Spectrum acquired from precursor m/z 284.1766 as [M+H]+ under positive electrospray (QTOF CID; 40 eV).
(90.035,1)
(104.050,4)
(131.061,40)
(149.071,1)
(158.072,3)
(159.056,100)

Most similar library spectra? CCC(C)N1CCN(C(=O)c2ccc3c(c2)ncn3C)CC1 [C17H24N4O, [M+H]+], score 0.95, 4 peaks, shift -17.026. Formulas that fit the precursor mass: C9H23ClFN7 (+2.0 ppm), C17H21N3O (+3.0 ppm), C11H23F2N3O3 (-5.0 ppm), C13H27ClFNO2 (-7.5 ppm), C10H18FN9 (+8.5 ppm); 14 CHNOPSFCl formulas within 10 ppm. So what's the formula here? C17H21N3O. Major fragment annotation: 159.056 C9H7N2O+, 131.061 C8H7N2+, 104.050 C7H6N+. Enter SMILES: Cc1nc2c(C(=O)NCC3(C4CC4)CCC3)cccc2[nH]1. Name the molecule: N-[(1-cyclopropylcyclobutyl)methyl]-2-methyl-1H-1,3-benzodiazole-4-carboxamide.
